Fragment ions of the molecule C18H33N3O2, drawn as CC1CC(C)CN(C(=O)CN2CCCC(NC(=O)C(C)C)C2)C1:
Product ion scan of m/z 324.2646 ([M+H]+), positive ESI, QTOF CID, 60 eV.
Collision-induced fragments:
strong (>30%): 96.0811 [C6H10N+]
medium (5-30%): 84.0810 [C5H10N+] 154.1231 [C9H16NO+]
weak (<5%): 79.0542 [C6H7+] 80.0492 [C5H6N+] 81.0575 [C5H7N+] 94.0655 [C6H8N+] 113.1077 [C6H13N2+] 114.0916 [C6H12NO+] 152.1071 [C9H14NO+] 183.1496 [C10H19N2O+]
